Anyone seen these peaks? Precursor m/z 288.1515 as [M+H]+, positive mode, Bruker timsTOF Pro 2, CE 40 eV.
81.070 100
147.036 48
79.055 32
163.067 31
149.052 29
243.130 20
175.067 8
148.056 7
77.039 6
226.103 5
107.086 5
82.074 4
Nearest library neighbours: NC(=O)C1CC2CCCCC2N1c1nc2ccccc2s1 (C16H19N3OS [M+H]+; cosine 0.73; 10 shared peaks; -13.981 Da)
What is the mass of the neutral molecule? 287.1434
Possible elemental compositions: C8H20ClF2N7 (+1.9 ppm), C14H23FNO2P (-2.9 ppm), C16H18FN3O (+2.9 ppm), C11H18F5N3 (+7.4 ppm), C9H15F2N9 (+8.3 ppm); 16 CHNOPSFCl formulas within 10 ppm
Suggest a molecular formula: C16H18FN3O
Losses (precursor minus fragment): CH3NO (formamide (or NH3 + CO)) to 243.130
Characteristic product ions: 77.039 = phenyl
Connectivity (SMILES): N#Cc1c(F)cccc1N1C(C(N)=O)CC2CCCCC21
What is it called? 1-(2-cyano-3-fluorophenyl)-octahydro-1H-indole-2-carboxamide
